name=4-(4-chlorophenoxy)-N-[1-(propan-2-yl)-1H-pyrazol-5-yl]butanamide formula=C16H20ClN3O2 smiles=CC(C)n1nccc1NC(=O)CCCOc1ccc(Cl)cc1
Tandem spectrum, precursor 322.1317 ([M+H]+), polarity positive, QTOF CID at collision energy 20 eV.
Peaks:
322.132,0.57 C16H21ClN3O2+;
280.085,0.46 C13H15ClN3O2+;
262.074,0.05 C13H13ClN3O+;
197.037,0.29 C10H10ClO2+;
152.082,0.63 C7H10N3O+;
84.056,1.00 C3H6N3+
CCS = 173.6
